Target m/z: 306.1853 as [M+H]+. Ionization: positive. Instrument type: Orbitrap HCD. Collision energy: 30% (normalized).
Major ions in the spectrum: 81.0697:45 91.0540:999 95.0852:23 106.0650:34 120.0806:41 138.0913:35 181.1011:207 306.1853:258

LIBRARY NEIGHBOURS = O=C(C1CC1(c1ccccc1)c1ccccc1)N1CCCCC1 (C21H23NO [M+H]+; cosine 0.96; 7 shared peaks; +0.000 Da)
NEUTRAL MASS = 305.1780
FORMULA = C21H23NO
DIAGNOSTIC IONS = 91.0540 = benzyl/tropylium
SMILES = O=C(C1CC=CCC1)N(Cc1ccccc1)Cc1ccccc1
